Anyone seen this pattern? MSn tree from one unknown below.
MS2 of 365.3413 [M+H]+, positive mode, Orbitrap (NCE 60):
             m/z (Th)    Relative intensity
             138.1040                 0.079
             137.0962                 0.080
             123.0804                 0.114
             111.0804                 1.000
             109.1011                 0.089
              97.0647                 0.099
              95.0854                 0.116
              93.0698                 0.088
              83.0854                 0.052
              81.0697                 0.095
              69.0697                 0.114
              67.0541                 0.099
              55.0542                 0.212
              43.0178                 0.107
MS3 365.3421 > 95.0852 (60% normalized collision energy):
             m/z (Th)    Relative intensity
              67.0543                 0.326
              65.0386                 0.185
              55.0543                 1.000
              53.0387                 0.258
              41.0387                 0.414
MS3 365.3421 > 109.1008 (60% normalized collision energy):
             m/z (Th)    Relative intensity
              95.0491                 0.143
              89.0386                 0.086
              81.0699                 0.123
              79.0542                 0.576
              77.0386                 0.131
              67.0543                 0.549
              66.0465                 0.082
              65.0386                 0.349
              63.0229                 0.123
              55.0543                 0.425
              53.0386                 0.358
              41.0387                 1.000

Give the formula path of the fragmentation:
C24H45O2+ -(C17H34O2)-> C7H11+
C24H45O2+ -(C16H32O2)-> C8H13+
Formula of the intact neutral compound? C24H44O2. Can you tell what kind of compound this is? Fatty alcohols. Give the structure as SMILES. CC1=C(CCCCCCCCCCCCCCCO)C(C)(C)CCC1=O. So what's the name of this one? tCFA15.
